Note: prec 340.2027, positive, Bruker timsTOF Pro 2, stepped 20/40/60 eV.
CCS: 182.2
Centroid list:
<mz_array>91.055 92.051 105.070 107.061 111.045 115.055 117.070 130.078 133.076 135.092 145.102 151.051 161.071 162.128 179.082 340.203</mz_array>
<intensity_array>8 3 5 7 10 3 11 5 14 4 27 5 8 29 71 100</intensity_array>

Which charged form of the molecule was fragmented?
[M+H]+
Molecular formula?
C20H25N3O2
Candidate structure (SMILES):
CC1(C)CN(C(=O)C2CCCOC2c2ncc[nH]2)Cc2ccccc21
Which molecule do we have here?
2-[(2R,3R)-2-(1H-imidazol-2-yl)oxane-3-carbonyl]-4,4-dimethyl-1,2,3,4-tetrahydroisoquinoline
